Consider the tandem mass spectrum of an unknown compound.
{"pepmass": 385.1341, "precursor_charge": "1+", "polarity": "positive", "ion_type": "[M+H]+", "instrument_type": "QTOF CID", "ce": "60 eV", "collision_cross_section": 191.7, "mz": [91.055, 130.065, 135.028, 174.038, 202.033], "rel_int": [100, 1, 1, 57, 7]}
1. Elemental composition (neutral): C19H20N4O3S
2. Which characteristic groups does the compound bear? amide, methoxy, benzene ring, pyrrolidine, thiazole
3. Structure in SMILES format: COC1CC(c2nnc(C)o2)N(C(=O)c2cnc(Cc3ccccc3)s2)C1
